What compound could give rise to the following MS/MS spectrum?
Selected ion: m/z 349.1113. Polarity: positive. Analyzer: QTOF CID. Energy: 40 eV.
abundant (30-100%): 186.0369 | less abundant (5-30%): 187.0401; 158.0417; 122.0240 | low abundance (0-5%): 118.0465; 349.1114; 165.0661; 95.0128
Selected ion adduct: [M+H]+
Which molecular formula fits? C16H14F2N4O3
Q: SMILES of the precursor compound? n1c(-c2ccco2)cc(NC(=O)c2ccc(OCC(F)F)nc2)n1C
State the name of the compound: 6-(2,2-difluoroethoxy)-N-[3-(furan-2-yl)-1-methyl-1H-pyrazol-5-yl]pyridine-3-carboxamide
